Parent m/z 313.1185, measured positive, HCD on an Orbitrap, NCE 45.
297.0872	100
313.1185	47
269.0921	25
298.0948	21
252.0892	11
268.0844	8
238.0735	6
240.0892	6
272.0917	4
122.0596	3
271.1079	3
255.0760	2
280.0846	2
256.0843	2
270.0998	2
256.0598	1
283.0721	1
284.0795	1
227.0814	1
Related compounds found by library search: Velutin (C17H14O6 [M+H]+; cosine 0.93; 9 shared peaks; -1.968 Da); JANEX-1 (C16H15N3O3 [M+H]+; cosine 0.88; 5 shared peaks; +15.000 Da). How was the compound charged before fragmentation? [M+H]+. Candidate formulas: C8H18FN6O4P (+0.3 ppm), C17H16N2O4 (+0.7 ppm), C17H22ClFS (-0.8 ppm), C10H22ClN4O3P (-1.9 ppm), C12H19F3N2O2S (-2.3 ppm); 24 CHNOPSFCl formulas within 5 ppm. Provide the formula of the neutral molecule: C17H16N2O4. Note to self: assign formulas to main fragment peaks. 298.0948 C16H14N2O4+, 297.0872 C16H13N2O4+, 269.0921 C15H13N2O3+. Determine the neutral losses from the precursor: CH3 (a methyl radical) to 298.0948. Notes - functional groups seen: amide, methoxy, benzene ring. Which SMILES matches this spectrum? COc1ccc(-c2nc3ccc(NC(C)=O)cc3o2)cc1OC.
